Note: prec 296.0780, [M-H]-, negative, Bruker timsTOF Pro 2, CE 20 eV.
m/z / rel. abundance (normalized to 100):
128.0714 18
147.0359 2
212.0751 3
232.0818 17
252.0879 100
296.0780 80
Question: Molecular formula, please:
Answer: C11H17F2NO4S
Question: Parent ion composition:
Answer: C11H16F2NO4S-
Question: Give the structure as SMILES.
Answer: O=C(O)C1CCCN(S(=O)(=O)CC2CC(F)(F)C2)C1
